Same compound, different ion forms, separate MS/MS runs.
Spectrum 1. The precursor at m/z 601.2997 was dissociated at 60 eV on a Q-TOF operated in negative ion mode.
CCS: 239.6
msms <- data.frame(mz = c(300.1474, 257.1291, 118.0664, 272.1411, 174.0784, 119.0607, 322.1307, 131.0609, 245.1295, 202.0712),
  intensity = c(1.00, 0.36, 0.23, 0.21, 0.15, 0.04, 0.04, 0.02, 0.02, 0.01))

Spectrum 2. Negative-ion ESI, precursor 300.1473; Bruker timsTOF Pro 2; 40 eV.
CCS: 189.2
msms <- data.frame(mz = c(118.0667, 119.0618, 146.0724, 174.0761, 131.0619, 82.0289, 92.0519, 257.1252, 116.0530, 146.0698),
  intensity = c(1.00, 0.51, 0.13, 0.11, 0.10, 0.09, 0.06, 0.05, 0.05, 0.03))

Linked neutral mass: 301.1535 from 601.2997 as [2M-H]-, 301.1546 from 300.1473 as [M-H]-
Deduce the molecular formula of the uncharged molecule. C15H19N5O2
Which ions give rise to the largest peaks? from the [M-H]- precursor, 118.0667 C8H8N-, 116.0530 C8H6N-, 92.0519 C6H6N-, 82.0289 C4H4NO-
Identify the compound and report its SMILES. O=C(Nc1ccc(Cc2nnn[nH]2)cc1)C1(O)CCCCC1
